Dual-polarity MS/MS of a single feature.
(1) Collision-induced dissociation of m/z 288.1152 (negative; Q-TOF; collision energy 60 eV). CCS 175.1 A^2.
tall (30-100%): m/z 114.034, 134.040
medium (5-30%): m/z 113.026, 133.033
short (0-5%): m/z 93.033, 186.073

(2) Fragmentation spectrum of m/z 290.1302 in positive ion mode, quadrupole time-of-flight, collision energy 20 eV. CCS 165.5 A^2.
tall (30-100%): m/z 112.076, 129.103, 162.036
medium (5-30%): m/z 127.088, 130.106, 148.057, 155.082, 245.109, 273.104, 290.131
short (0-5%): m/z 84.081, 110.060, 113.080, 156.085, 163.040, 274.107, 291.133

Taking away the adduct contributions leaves 289.1225 from 288.1152 as [M-H]-; 289.1229 from 290.1302 as [M+H]+.
Which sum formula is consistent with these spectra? C15H16FN3O2
For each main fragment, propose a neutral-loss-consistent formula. from the [M+H]+ precursor, 273.104 C15H14FN2O2+; 162.036 C9H5FNO+; 155.082 C7H11N2O2+; 129.103 C6H13N2O+; 112.076 C6H10NO+
Structure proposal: NC(=O)C1CCN(C(=O)c2cc3c(F)cccc3[nH]2)CC1
